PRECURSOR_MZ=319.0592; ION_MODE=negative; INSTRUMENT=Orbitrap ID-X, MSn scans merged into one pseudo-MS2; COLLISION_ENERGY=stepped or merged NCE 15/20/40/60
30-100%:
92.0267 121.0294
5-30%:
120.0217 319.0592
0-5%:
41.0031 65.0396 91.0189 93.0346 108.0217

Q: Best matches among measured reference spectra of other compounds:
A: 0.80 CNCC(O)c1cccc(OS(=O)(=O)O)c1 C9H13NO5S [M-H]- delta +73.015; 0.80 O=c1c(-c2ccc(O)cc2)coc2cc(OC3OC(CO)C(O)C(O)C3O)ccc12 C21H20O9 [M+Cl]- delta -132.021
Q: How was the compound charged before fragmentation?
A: [M+Cl]-
Q: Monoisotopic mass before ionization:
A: 284.0896
Q: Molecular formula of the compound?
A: C13H16O7
Q: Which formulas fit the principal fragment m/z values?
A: 121.0294 C7H5O2-; 120.0217 C7H4O2-; 93.0346 C6H5O-; 92.0267 C6H4O-; 91.0189 C6H3O-
Q: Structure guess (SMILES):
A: O=Cc1ccc(OC2OC(CO)C(O)C(O)C2O)cc1
Q: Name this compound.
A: Helicide
